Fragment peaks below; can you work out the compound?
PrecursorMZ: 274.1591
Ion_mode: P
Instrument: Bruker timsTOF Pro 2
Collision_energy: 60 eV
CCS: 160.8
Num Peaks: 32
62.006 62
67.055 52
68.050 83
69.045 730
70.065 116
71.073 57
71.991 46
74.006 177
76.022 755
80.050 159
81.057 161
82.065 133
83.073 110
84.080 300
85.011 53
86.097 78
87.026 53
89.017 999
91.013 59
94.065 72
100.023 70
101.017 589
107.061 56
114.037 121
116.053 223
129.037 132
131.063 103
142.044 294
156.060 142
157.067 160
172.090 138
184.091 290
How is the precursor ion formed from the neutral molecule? [M+H]+. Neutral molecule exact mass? 273.1511. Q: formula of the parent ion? C12H24N3O2S+. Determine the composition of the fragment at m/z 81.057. C5H7N+. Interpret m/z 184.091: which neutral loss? C4H10O2. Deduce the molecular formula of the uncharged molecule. C12H23N3O2S. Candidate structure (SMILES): CN(CC(C)(CO)CO)c1nc(C(C)(C)C)ns1.
